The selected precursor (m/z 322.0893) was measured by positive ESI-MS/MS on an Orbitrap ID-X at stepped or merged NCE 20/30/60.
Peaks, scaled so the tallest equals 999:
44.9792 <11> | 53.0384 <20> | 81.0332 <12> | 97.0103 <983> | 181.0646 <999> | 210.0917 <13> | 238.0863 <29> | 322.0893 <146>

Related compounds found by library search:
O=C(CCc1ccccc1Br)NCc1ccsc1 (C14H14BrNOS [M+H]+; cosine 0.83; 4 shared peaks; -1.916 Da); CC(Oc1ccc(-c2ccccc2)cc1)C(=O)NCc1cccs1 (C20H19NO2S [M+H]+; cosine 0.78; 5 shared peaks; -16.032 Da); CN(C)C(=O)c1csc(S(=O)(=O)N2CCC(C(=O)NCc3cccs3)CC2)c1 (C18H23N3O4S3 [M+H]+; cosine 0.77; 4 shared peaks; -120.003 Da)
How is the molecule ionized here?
[M+H]+
Neutral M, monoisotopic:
321.0823
Elemental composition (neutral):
C19H15NO2S
Connectivity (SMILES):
O=C(NCc1ccsc1)C1c2ccccc2Oc2ccccc21
